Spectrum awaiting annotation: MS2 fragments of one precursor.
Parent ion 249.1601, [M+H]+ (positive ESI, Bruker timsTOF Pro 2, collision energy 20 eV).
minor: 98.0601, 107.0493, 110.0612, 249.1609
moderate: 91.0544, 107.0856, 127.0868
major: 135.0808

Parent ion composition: C14H21N2O2+. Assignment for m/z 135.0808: C9H11O+. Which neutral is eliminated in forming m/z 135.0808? C5H10N2O. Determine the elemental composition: C14H20N2O2. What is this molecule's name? 5-{[(2-ethoxyphenyl)methyl]amino}piperidin-2-one. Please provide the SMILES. CCOc1ccccc1CNC1CCC(=O)NC1.
